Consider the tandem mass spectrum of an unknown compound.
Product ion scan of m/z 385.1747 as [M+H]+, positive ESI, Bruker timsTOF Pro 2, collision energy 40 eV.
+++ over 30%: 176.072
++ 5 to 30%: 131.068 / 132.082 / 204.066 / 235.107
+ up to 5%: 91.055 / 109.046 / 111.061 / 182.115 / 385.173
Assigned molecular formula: C19H23F3N2O3
What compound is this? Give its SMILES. CN(C(=O)Cc1ccc(N2CCOC2=O)cc1)C1CCC(C(F)(F)F)CC1
